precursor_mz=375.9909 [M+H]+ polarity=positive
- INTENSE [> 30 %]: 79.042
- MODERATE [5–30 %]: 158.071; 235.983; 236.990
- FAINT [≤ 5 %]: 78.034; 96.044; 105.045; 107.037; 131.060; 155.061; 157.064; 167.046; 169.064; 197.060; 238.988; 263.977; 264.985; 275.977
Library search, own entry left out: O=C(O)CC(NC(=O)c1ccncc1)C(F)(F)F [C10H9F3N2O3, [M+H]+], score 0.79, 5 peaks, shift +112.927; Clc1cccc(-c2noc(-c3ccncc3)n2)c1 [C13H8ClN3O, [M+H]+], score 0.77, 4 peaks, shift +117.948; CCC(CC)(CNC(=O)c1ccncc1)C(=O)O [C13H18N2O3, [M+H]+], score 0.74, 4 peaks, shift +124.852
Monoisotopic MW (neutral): 374.9830
Formula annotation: C13H9BrF3N3O2
Annotated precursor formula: C13H10BrF3N3O2+
MS2 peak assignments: 275.977 C11H7BrN3O+, 79.042 C5H5N+, 78.034 C5H4N+
Does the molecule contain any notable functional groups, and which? amide; pyridine; trifluoromethyl; aryl bromide
What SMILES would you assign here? FC(F)(F)COc1ncc(Br)cc1NC(=O)c1ccncc1
MS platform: Bruker timsTOF Pro 2
Collision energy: 60 eV
Collision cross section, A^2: 180.1
